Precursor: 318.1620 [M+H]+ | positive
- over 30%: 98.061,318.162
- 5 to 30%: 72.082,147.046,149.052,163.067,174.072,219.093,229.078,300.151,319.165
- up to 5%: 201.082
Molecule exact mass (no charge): 317.1540. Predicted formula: C17H20FN3O2. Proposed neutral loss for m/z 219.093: C5H9NO. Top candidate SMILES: N#Cc1cc(F)ccc1N1CCCC(O)(C(=O)N2CCCC2)C1. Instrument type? Bruker timsTOF Pro 2. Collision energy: 20/40/60 eV combined. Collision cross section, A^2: 172.4.
